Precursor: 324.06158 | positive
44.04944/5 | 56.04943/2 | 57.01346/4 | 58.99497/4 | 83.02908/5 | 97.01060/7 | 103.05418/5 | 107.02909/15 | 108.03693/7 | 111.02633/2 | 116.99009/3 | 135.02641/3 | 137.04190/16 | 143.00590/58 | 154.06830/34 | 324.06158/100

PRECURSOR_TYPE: [M+H]+. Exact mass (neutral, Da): 323.0547. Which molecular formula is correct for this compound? C16H15ClFNOS. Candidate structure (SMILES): O=C(Cc1c(F)cccc1Cl)N1CCC(c2ccsc2)C1. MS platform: Orbitrap ID-X, MSn scans merged into one pseudo-MS2. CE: NCE 20/40/45/60 merged.
